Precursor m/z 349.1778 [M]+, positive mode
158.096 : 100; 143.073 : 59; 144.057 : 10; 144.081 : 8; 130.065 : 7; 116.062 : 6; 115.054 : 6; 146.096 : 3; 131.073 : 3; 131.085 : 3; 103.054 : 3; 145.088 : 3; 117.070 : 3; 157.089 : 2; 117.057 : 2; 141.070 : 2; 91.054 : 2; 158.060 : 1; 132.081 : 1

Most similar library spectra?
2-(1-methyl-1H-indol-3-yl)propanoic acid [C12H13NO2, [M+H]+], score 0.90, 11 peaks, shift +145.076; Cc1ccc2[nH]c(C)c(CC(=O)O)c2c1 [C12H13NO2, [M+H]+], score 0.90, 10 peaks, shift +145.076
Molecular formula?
C21H23N3O2
Peaks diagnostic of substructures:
130.065 = indolylmethyl (quinolinium)
Report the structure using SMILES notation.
Cc1[nH]c2ccccc2c1CCNCc1ccc(C=CC(=O)NO)cc1
Which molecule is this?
Panobinostat
Instrument:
Orbitrap ID-X
CE:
60% (normalized)
